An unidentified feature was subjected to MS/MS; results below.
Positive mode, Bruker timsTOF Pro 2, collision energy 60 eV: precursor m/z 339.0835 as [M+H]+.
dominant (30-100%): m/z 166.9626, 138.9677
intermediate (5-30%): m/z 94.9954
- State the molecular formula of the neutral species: C15H18N2O3S2
- Canonical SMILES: c12ccsc1cc(C(=O)N1CCN(CCCC(=O)O)CC1)s2
